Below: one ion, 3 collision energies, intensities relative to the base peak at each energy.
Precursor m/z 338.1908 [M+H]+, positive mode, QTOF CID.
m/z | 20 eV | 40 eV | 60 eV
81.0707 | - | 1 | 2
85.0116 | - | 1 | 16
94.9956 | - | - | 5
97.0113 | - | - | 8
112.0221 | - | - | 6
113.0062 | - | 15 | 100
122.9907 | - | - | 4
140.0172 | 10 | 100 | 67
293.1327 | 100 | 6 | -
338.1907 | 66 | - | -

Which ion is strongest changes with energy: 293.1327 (C15H21N2O2S+) at the low end, 113.0062 (C5H5OS+) at the high end.
{"formula": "C17H27N3O2S", "smiles": "CN(C)CC1COC2(CCCC2)CN1Cc1cc(C(N)=O)cs1"}
